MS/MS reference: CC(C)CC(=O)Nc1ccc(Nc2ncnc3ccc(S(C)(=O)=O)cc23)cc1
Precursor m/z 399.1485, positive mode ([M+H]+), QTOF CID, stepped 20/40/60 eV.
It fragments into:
**moderate, 5-30%** 235.105, 236.106, 263.094 [C15H11N4O+], 277.109 [C16H13N4O+], 315.092 [C15H15N4O2S+]
**major, 30-100%** 399.150 [C20H23N4O3S+]
Ion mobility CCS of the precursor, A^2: 213.3
